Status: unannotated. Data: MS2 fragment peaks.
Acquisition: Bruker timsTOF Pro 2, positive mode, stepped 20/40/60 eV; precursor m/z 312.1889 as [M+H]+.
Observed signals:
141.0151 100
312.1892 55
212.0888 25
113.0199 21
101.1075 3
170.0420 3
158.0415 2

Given [M+H]+, one obtains M = 312.1889 - 1.0073 = 311.1816 Da.
Accurate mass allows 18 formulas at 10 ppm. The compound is C16H23F2N3O (+2.3 ppm, 6 rings plus double bonds).
Top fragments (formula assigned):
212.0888 C11H12F2NO+, loss of C5H12N2
141.0151 C7H3F2O+, loss of C9H21N3
113.0199 C6H3F2+, loss of C10H21N3O
101.1075 C5H13N2+, loss of C11H11F2NO
Here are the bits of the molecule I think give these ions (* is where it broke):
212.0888 *CC(C)CNC(=O)c1ccc(F)c(F)c1
141.0151 *C(=O)c1ccc(F)c(F)c1
113.0199 *c1ccc(F)c(F)c1
101.1075 *N1CCN(C)CC1
Verdict: CC(CNC(=O)c1ccc(F)c(F)c1)CN1CCN(C)CC1 (formula C16H23F2N3O).
